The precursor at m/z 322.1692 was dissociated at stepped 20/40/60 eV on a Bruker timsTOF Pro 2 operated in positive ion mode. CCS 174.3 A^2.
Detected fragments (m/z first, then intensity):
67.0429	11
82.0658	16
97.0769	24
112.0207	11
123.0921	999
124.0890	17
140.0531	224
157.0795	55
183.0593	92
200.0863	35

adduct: [M+H]+
formula: C15H23N5OS
smiles: c1sc(C(CC)NC(=O)NC(C)c2cn(C)nc2C)nc1C
name: 3-[1-(1,3-dimethyl-1H-pyrazol-4-yl)ethyl]-1-[1-(4-methyl-1,3-thiazol-2-yl)propyl]urea
